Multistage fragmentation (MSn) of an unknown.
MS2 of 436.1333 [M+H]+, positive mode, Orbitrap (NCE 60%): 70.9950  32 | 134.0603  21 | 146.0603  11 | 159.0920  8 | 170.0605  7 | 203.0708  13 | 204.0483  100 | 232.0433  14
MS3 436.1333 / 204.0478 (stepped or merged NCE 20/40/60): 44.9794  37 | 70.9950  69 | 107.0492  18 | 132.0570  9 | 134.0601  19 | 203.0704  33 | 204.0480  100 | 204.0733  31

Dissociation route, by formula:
C23H22N3O4S+, minus C12H12N2O3 gives C11H10NOS+
{"formula": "C23H21N3O4S", "smiles": "COc1ccccc1-c1nc(CC(=O)NC(Cc2c[nH]c3ccccc23)C(=O)O)cs1"}
